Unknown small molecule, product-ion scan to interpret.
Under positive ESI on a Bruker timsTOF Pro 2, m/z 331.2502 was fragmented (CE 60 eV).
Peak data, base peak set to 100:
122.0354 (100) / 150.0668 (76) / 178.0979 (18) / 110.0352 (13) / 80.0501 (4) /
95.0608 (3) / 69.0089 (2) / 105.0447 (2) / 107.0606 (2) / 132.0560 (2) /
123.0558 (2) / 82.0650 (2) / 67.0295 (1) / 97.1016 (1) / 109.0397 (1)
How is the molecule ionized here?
[M+H]+
Neutral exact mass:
330.2420
Which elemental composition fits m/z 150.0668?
C7H8N3O+
Which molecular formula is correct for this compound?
C19H30N4O
What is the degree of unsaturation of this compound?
7
Detected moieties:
urea; pyrazole
Give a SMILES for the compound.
C(C1CCCCC1)N(C(=O)Nc1cc(C2CC2)n(CC)n1)C1CC1
